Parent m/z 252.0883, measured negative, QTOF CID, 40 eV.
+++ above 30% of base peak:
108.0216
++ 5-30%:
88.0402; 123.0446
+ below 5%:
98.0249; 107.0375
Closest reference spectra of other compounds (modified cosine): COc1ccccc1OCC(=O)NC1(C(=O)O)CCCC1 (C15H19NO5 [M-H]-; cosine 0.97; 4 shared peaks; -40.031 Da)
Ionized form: [M-H]-
So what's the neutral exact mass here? 253.0950
Which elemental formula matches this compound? C12H15NO5
What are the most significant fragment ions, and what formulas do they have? 123.0446 C7H7O2-, 108.0216 C6H4O2-, 98.0249 C4H4NO2-, 88.0402 C3H6NO2-
Functional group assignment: carboxylic acid; amide; methoxy; benzene ring
Which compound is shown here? 2-[2-(2-methoxyphenoxy)acetamido]propanoic acid
Inferred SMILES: COc1ccccc1OCC(=O)NC(C)C(=O)O
